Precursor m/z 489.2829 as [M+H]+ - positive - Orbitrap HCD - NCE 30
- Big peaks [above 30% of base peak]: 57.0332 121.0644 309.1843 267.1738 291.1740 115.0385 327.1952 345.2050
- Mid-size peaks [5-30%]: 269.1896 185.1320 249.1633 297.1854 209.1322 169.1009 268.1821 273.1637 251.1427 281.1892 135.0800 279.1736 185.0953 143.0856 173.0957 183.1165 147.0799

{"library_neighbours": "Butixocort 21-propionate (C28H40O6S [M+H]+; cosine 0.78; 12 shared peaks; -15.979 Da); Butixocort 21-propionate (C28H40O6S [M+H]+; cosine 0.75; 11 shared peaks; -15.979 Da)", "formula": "C28H40O7", "groups": "ester, ketone, alcohol, steroid-type tetracycle", "smiles": "CCCC(=O)OC1(C(=O)COC(=O)CC)CCC2C3CCC4=CC(=O)CCC4(C)C3C(O)CC21C", "name": "Hydrocortisone buteprate"}
